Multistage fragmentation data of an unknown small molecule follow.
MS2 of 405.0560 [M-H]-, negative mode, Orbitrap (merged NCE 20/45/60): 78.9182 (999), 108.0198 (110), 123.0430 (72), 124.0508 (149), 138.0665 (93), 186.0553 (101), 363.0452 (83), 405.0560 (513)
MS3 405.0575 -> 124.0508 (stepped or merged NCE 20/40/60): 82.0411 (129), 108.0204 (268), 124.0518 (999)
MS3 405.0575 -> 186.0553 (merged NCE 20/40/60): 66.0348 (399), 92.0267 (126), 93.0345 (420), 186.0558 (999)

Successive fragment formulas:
C17H18BrN4O3- -(C12H12BrNO2)-> C5H6N3O-
Q: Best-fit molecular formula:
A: C17H19BrN4O3
Q: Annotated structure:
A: COc1ccc(Br)c(C(=O)N2CCC(n3cc(NC(C)=O)cn3)C2)c1
